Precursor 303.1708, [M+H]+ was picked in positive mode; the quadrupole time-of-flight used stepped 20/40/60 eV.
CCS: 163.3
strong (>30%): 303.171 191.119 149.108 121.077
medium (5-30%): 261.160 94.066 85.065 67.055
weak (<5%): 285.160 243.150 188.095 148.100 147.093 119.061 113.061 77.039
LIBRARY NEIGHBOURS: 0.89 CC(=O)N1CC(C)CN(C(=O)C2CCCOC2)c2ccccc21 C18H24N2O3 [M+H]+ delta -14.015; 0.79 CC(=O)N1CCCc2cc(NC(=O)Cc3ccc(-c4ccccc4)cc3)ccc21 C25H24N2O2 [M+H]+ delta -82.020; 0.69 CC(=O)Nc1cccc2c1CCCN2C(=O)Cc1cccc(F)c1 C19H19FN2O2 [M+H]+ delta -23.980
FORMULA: C17H22N2O3
GROUPS: amide; benzene ring
SMILES: CC(=O)N1CCCN(C(=O)C2CCCOC2)c2ccccc21
